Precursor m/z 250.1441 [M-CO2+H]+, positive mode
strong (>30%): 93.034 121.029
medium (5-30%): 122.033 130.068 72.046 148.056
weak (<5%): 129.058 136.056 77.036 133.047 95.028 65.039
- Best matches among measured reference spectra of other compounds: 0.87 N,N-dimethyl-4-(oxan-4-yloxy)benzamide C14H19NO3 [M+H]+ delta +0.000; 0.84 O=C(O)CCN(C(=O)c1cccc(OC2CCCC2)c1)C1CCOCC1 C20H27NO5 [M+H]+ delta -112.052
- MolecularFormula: C15H19NO5
- Main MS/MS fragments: 130.068 C9H8N+; 121.029 C7H5O2+; 93.034 C6H5O+
- Output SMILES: O=C(O)CCNC(=O)c1ccc(OCC2CCCO2)cc1
- Best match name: 3-({4-[(oxolan-2-yl)methoxy]phenyl}formamido)propanoic acid
- Instrument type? Bruker timsTOF Pro 2
- CE: 60 eV
- Collision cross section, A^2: 161.8
